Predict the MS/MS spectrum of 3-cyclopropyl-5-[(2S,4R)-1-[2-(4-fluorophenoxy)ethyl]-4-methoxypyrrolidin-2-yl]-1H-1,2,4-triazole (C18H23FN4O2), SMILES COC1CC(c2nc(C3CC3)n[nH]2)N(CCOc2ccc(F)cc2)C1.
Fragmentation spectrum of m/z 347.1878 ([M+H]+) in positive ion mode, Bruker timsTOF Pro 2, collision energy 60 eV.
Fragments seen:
abundant (above 30% of base peak) at m/z 94.066.
less abundant (5-30%) at m/z 78.035,80.050,93.058,96.081,109.046,110.072,206.099.
CCS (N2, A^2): 181.7
